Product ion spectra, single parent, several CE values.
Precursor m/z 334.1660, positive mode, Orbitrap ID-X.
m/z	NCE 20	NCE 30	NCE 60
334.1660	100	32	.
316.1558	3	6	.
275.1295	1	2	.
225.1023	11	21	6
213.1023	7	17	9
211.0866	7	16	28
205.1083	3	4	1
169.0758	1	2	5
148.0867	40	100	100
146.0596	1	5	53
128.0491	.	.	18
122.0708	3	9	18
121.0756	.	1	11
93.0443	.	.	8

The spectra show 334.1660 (C19H20N5O+) as the strongest signal at low energy, with 148.0867 (C8H10N3+) taking its place at high energy.
Question: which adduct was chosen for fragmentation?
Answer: [M+H]+
Question: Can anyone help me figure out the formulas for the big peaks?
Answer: 225.1023 C14H13N2O+, 213.1023 C13H13N2O+, 211.0866 C13H11N2O+, 148.0867 C8H10N3+, 128.0491 C9H6N+, 122.0708 C6H8N3+, 121.0756 C7H9N2+
Question: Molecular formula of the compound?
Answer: C19H19N5O
Question: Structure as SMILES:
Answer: c1cccc2c(C(=O)N(C)C3CN(c4ccc(C)nn4)C3)nccc12
Question: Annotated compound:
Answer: N-methyl-N-[1-(6-methylpyridazin-3-yl)azetidin-3-yl]isoquinoline-1-carboxamide
